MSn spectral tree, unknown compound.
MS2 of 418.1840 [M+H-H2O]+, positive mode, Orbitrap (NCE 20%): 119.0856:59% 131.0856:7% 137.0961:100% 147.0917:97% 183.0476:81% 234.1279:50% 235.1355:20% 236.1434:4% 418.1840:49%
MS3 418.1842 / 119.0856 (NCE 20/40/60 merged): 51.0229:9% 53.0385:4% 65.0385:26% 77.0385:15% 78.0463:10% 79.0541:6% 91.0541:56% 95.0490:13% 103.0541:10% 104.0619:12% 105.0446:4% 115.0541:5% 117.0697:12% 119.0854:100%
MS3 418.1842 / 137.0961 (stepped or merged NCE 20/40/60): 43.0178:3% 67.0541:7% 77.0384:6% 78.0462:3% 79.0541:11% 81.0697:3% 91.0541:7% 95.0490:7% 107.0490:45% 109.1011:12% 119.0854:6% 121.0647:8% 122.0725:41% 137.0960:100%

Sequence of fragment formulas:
C26H28NO2S+, minus C17H17NO2S gives C9H11+
- Molecular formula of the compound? C26H29NO3S
- Inferred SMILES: Cc1cc(C)c(S(=O)(=O)N2CCCC2C(O)(c2ccccc2)c2ccccc2)c(C)c1
